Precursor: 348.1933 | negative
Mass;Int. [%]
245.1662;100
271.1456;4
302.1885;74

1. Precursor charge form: [M+HCOO]-
2. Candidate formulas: C17H25N3O2 (+1.4 ppm), C15H30NO3P (-4.1 ppm), C16H30ClNO2 (-4.6 ppm), C14H29N3O2S (-9.7 ppm); 10 CHNOPSFCl formulas within 10 ppm
3. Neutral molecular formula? C17H25N3O2
4. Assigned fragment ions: 302.1885 C17H24N3O2-, 271.1456 C16H19N2O2-, 245.1662 C15H21N2O-
5. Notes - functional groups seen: amide, urea, benzene ring
6. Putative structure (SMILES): CNC(=O)NCC(=O)NCC1(Cc2ccccc2)CCCC1
7. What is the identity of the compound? N-[(1-benzylcyclopentyl)methyl]-2-[(methylcarbamoyl)amino]acetamide
8. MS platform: Bruker timsTOF Pro 2
9. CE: 20 eV
10. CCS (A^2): 184.1
